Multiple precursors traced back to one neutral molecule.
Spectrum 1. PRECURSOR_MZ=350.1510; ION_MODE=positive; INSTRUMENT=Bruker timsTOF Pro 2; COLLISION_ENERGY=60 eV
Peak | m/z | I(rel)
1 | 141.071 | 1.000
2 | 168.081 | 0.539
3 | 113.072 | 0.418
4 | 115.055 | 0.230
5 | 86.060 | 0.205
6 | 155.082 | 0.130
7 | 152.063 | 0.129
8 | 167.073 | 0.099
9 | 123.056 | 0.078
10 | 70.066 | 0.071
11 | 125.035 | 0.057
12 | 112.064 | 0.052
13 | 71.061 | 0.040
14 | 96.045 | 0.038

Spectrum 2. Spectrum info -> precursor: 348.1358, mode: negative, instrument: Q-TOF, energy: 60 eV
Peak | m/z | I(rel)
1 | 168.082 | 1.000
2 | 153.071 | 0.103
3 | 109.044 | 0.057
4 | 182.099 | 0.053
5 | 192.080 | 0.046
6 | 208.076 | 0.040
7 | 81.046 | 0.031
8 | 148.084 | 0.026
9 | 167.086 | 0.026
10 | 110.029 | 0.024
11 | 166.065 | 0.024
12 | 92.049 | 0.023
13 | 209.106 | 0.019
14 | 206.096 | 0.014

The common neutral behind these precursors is 349.1437 from 350.1510 as [M+H]+, 349.1431 from 348.1358 as [M-H]-.
formula: C20H19N3O3
fragments: from the [M-H]- precursor, 208.076 C14H10NO-, 182.099 C13H12N-, 168.082 C12H10N-, 153.071 C12H9-, 81.046 C4H5N2-
smiles: Cc1noc(C)c1N(C)C(=O)C(=O)Nc1ccc(-c2ccccc2)cc1
name: N'-{[1,1'-biphenyl]-4-yl}-N-(3,5-dimethyl-1,2-oxazol-4-yl)-N-methylethanediamide
